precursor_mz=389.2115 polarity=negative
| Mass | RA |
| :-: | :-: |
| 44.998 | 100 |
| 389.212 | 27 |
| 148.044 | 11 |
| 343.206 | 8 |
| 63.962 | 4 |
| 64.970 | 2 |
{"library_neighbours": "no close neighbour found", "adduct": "[M+HCOO]-", "candidate_formulas": "C17H32N2O3S (-0.2 ppm), C18H25FN6 (+2.4 ppm), C17H30ClFN4 (-2.9 ppm), C12H27F3N6O2 (-4.2 ppm); 12 CHNOPSFCl formulas within 5 ppm", "formula": "C17H32N2O3S", "neutral_losses": "CH2O2 (formic acid from the adduct) to 343.206", "rdbe": "3", "smiles": "C1(CNC(=O)NCC2CCC(CCCC)CC2)CCS(=O)(=O)C1", "instrument": "Orbitrap ID-X, MSn scans merged into one pseudo-MS2", "collision_energy": "merged NCE 15/20/40/60"}
